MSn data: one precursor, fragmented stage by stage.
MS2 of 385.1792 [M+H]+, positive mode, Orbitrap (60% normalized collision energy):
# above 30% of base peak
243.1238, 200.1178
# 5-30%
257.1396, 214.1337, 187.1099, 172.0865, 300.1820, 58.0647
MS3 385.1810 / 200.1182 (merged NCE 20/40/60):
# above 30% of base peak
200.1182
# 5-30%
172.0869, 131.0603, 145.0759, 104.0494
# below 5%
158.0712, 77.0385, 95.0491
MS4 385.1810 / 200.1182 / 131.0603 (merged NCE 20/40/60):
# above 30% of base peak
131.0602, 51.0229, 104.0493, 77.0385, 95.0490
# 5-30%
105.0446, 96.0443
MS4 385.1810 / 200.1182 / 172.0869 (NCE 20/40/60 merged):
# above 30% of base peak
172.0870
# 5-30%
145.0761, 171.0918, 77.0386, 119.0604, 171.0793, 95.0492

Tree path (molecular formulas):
C19H25N6OS+, minus C7H11N3OS gives C12H14N3+, minus C4H7N gives C8H7N2+
C19H25N6OS+, minus C7H11N3OS gives C12H14N3+, minus C2H4 gives C10H10N3+
Proposed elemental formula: C19H24N6OS. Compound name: 6-methyl-8-[2-(pyrrolidin-1-yl)pyrimidin-4-yl]-2-(1,3-thiazole-2-carbonyl)-2,6-diazaspiro[3.4]octane. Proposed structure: CN1CC(c2ccnc(N3CCCC3)n2)C2(C1)CN(C(=O)c1nccs1)C2.
